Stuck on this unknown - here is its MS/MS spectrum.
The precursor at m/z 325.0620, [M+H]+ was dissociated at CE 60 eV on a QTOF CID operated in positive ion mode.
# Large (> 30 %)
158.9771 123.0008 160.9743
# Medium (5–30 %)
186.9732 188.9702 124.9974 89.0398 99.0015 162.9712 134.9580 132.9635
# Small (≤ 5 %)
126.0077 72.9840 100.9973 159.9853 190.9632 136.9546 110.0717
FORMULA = C14H14Cl2N4O
NAME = 3-[1-(2,3-dichloro-4-methylbenzoyl)pyrrolidin-3-yl]-4H-1,2,4-triazole
SMILES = Cc1ccc(C(=O)N2CCC(c3nnc[nH]3)C2)c(Cl)c1Cl
